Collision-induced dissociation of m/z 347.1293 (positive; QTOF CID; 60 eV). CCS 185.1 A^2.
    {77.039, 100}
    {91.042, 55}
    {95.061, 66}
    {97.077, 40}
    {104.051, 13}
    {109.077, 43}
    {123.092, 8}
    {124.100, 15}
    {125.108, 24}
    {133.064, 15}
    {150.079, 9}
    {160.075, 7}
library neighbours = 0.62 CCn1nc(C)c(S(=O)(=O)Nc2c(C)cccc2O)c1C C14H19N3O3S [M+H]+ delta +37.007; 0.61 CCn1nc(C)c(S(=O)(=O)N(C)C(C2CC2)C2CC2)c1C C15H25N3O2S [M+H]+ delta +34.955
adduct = [M+H]+
neutral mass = 346.1212
formula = C15H18N6O2S
precursor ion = C15H19N6O2S+
diagnostic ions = 77.039 = phenyl
smiles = CCn1nc(C)c(S(=O)(=O)Nc2ncn(-c3ccccc3)n2)c1C
name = 1-ethyl-3,5-dimethyl-N-(1-phenyl-1H-1,2,4-triazol-3-yl)-1H-pyrazole-4-sulfonamide
